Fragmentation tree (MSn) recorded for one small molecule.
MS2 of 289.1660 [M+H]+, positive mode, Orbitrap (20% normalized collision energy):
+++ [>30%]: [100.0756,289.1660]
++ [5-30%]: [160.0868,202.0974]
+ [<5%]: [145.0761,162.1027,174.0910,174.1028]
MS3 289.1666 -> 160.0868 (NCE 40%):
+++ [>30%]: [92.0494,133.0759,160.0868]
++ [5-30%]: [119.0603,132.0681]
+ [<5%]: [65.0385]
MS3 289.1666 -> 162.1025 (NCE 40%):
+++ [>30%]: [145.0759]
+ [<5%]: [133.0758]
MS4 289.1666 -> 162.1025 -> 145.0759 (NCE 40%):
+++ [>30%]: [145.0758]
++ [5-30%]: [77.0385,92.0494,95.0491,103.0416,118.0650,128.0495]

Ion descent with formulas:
C15H21N4O2+ -(C6H11NO2)-> C9H10N3+
C15H21N4O2+ -(C6H9NO2)-> C9H12N3+ -(H3N)-> C9H9N2+
Which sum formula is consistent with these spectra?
C15H20N4O2
Elucidated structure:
c12ccccc1n(C)c(CNC(=O)CN1CCOCC1)n2
